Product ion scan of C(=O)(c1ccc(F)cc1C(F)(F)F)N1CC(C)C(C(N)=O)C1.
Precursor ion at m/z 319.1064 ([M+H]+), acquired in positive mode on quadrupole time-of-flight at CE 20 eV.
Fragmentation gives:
strong (>30%): [191.0120 [C8H3F4O+],302.0808 [C14H12F4NO2+],319.1069 [C14H15F4N2O2+]]
medium (5-30%): [274.0861 [C13H12F4NO+],282.0740 [C14H11F3NO2+],299.1000 [C14H14F3N2O2+]]
weak (<5%): [111.0919 [C6H11N2+],138.0559 [C7H8NO2+]]
